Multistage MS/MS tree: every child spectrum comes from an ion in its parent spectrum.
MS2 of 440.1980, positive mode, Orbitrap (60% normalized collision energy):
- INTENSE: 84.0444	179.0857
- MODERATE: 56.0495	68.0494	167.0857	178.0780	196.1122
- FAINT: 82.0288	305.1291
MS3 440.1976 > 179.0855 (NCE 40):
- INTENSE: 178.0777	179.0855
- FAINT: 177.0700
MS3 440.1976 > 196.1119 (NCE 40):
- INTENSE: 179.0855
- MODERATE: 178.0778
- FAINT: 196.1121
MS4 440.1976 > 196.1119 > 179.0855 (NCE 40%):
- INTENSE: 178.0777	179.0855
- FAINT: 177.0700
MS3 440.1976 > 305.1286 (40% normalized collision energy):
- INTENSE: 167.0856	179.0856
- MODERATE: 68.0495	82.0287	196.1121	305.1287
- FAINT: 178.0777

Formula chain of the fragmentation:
C27H26N3O3+ -(C13H15N3O3)-> C14H11+
C27H26N3O3+ -(C13H12N2O3)-> C14H14N+ -(H3N)-> C14H11+
C27H26N3O3+ -(C8H9NO)-> C19H17N2O2+
{"adduct": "[M+H]+", "formula": "C27H25N3O3", "smiles": "Cc1cccc(N2C(=O)NC(CCC(=O)N3Cc4ccccc4-c4ccccc4C3)C2=O)c1"}
